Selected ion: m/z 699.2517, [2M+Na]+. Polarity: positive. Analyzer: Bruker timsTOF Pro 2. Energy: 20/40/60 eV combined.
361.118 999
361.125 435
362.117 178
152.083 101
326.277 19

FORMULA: C16H22N2O4S
PRECURSOR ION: C32H44N4NaO8S2+
